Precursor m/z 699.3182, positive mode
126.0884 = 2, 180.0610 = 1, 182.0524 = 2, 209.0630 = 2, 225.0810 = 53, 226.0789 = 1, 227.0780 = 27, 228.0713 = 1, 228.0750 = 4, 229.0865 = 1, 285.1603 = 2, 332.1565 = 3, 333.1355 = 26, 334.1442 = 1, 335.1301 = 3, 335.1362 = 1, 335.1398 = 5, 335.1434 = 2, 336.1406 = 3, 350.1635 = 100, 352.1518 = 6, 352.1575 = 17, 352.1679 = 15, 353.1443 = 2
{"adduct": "[2M+H]+", "neutral_mass": "349.1557", "formula": "C18H24ClN3O2", "precursor_ion": "C36H49Cl2N6O4+", "smiles": "NC1CCCC(C(=O)NC2CCCN(c3ccccc3Cl)C2=O)C1", "name": "3-amino-N-[1-(2-chlorophenyl)-2-oxopiperidin-3-yl]cyclohexane-1-carboxamide", "instrument": "Bruker timsTOF Pro 2", "collision_energy": "40 eV", "ccs": "249.7"}
